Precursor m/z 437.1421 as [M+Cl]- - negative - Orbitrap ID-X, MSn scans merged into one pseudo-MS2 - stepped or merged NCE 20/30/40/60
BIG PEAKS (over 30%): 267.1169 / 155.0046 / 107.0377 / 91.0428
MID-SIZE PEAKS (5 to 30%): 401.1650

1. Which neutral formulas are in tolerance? C20H26N4O3S (+0.3 ppm), C13H32ClN6O2PS (-1.6 ppm), C18H28FN2O5P (+1.8 ppm), C13H20F6N8 (+3.0 ppm), C13H29ClFN6O3P (+3.9 ppm); 60 CHNOPSFCl formulas within 5 ppm
2. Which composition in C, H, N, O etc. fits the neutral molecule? C20H26N4O3S
3. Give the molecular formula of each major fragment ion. 401.1650 C20H25N4O3S-; 267.1169 C13H19N2O2S-; 91.0428 C6H5N-
4. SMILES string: CC1CC(C)CN(S(=O)(=O)c2ccc(NC(=O)NCc3cccnc3)cc2)C1
